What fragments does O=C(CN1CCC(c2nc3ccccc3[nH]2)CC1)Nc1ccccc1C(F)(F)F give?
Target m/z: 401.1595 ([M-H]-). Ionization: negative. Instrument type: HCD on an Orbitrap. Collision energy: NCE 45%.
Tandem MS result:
**TALL [above 30% of base peak]** 160.037 [C7H5F3N-] / 212.118 [C13H14N3-]
**MEDIUM [5-30%]** 157.052 / 169.076 [C11H9N2-] / 171.055 / 341.139 [C21H17N4O-]
**SHORT [below 5%]** 143.061 [C9H7N2-] / 210.103 [C13H12N3-] / 240.113 [C14H14N3O-] / 401.158 [C21H20F3N4O-]
